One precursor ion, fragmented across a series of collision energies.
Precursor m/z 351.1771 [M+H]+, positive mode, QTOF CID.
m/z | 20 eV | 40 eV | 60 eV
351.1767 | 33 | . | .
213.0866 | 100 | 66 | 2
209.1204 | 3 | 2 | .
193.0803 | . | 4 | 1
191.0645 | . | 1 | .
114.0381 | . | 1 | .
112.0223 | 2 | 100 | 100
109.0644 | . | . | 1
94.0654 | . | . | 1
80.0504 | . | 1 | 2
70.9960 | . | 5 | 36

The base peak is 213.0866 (C10H14FN2S+) when the collision energy is low and 112.0223 (C5H6NS+) when it is high.
FRAGMENTS	213.0866 C10H14FN2S+, 112.0223 C5H6NS+
FORMULA	C16H23FN6S
SMILES	Cc1nc(CN2CC(F)CC2CN(C)Cc2nccc(N)n2)cs1
